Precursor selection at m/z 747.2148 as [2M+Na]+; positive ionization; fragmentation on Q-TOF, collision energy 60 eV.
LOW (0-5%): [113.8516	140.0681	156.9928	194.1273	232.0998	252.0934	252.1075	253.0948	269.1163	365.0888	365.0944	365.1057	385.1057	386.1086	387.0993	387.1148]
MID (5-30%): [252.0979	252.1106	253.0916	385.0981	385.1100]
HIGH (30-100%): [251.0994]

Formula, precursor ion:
C30H46F2N4NaO6S4+
Proposed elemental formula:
C15H23FN2O3S2
What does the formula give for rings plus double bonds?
5
Putative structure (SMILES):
C1C(F)CC(CN(C)C(=O)CS(=O)(=O)CC)N1Cc1cccs1
